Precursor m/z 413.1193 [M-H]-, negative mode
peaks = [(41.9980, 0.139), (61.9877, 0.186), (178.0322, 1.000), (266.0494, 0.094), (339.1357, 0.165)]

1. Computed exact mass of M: 414.1263
2. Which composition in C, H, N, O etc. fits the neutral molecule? C22H18N6OS
3. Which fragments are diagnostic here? 41.9980 = cyanate
4. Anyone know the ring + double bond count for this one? 17
5. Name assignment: N-BENZYL-2-[(9-PHENYLPYRAZOLO[1,5-A][1,2,4]TRIAZOLO[3,4-C]PYRAZIN-3-YL)SULFANYL]ACETAMIDE
6. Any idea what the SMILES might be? O=C(CSc1nnc2c3cc(-c4ccccc4)nn3ccn12)NCc1ccccc1
7. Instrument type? Orbitrap ID-X
8. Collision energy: 20% (normalized)
